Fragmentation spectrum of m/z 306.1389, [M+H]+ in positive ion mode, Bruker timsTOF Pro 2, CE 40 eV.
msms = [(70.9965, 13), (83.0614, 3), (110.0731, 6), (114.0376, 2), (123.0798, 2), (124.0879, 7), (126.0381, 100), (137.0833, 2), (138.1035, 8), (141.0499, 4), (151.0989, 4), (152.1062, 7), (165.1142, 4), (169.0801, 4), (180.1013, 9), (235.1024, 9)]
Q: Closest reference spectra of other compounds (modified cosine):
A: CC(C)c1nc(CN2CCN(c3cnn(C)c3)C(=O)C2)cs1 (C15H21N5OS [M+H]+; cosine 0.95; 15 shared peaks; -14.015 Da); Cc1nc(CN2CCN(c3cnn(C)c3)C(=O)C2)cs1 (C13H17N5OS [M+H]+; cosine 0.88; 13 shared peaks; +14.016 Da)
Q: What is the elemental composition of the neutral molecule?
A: C14H19N5OS
Q: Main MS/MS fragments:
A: 180.1013 C8H12N4O+, 169.0801 C8H13N2S+, 138.1035 C7H12N3+, 126.0381 C6H8NS+, 124.0879 C6H10N3+
Q: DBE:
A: 8
Q: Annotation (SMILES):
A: C1CN(Cc2csc(CC)n2)CC(=O)N1c1cnn(C)c1
